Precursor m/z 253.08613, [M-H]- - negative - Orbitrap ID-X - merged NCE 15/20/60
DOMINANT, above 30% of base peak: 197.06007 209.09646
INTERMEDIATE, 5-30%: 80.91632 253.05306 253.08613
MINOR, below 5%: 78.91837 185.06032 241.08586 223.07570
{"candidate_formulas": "C10H15N4O2P (+0.6 ppm), C14H16F2S (-2.6 ppm), C16H14O3 (-3.5 ppm), C7H16FN4O3P (-3.9 ppm); 12 CHNOPSFCl formulas within 5 ppm", "formula": "C16H14O3", "fragments": "209.09646 C15H13O-", "smiles": "CC(C(=O)O)c1cccc(C(=O)c2ccccc2)c1", "name": "Dexketoprofen"}
